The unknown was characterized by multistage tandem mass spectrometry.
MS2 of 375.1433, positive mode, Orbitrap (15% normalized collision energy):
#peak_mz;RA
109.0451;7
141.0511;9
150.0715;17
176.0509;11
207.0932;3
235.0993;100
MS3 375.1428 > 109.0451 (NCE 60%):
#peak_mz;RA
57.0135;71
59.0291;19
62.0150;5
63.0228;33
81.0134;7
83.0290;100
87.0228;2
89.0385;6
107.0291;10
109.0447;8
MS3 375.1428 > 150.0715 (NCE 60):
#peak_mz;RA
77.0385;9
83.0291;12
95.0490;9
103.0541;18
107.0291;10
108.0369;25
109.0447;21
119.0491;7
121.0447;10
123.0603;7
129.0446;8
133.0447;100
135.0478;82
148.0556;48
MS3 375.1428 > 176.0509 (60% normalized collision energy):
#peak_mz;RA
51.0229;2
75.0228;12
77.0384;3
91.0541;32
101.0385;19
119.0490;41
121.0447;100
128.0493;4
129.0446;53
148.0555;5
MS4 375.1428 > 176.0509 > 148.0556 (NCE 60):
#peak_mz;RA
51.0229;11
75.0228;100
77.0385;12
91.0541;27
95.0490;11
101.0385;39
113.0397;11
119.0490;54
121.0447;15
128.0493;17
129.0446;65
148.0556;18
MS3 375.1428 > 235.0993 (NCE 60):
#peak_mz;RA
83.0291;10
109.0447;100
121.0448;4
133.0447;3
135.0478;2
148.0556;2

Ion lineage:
C19H18F3N4O+ -(C12H12F2N4O)-> C7H6F+
C19H18F3N4O+ -(C10H9F2N3O)-> C9H9FN+
C19H18F3N4O+ -(C9H11F2N3)-> C10H7FNO+ -(CO)-> C9H7FN+
C19H18F3N4O+ -(C8H6F2)-> C11H12FN4O+
Adduct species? [M+H]+
Which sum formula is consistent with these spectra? C19H17F3N4O
What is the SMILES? CC(c1ccc(F)c(F)c1)N(C)C(=O)c1cn(Cc2cccc(F)c2)nn1
